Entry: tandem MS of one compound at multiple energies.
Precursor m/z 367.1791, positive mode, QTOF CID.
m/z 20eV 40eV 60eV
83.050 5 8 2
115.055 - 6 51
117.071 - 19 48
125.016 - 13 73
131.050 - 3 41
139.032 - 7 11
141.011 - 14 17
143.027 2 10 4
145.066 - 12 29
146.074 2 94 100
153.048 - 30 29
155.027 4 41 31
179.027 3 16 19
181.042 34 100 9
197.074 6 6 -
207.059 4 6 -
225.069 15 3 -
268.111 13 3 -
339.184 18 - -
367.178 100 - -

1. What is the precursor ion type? [M+H]+
2. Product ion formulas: 339.184 C18H28ClN2O2+, 268.111 C14H19ClNO2+, 225.069 C12H14ClO2+, 181.042 C10H10ClO+, 179.027 C10H8ClO+, 155.027 C8H8ClO+, 153.048 C9H10Cl+, 145.066 C10H9O+
3. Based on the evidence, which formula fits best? C19H27ClN2O3
4. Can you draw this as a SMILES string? CCN1CCCN(Cc2cc(Cl)ccc2OCC2CCCO2)CC1=O
